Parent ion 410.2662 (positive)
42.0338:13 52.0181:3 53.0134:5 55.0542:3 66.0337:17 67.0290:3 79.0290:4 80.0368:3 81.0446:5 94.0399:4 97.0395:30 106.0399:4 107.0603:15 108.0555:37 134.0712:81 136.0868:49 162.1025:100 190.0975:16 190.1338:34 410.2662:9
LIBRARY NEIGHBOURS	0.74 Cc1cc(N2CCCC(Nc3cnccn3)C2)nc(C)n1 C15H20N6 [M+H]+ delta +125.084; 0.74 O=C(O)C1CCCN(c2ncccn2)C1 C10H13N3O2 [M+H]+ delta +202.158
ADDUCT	[M+H]+
FORMULA	C22H31N7O
FRAGMENTS	190.1338 C11H16N3+; 162.1025 C9H12N3+; 136.0868 C7H10N3+; 134.0712 C7H8N3+; 108.0555 C5H6N3+
SMILES	Cc1cc(N2CCC(N(C)C(=O)C3CCCN(c4ncccn4)C3)CC2)nc(C)n1
INSTRUMENT	Orbitrap ID-X, MSn scans merged into one pseudo-MS2
COLLISION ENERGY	stepped or merged NCE 20/40/45/60
